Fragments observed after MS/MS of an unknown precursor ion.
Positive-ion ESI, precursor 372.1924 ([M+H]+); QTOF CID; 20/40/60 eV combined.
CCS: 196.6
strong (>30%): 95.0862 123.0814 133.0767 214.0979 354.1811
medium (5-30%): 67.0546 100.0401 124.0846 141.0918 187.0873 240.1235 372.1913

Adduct [M+H]+ -> M = 372.1924 - 1.0073 = 371.1851 Da
Searched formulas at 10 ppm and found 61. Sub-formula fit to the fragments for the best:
C20H25N3O4 +1.7 ppm, 97%
C10H23F2N9O4 +2.7 ppm, 89%
C18H30NO5P -2.8 ppm, 89%
Chosen: C20H25N3O4. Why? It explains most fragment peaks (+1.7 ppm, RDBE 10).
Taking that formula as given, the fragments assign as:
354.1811 C20H24N3O3+, loss of water (H2O)
214.0979 C12H12N3O+, loss of C8H14O3
133.0767 C8H9N2+, loss of C12H17NO4
123.0814 C8H11O+, loss of C12H15N3O3
100.0401 C4H6NO2+, loss of C16H20N2O2
95.0862 C7H11+, loss of C13H15N3O4
67.0546 C5H7+, loss of C15H19N3O4
Q: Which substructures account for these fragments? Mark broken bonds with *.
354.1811 *C(=O)C1CCCCCC1NC(=O)CCc1nc(-c2ccc(C)cc2)no1
123.0814 *C(=O)C1CCCCCC1*
95.0862 *C1CCCCCC1*
67.0546 *CCCCC*
Hit: 2-{3-[3-(4-methylphenyl)-1,2,4-oxadiazol-5-yl]propanamido}cycloheptane-1-carboxylic acid, C20H25N3O4, Cc1ccc(-c2noc(CCC(=O)NC3CCCCCC3C(=O)O)n2)cc1
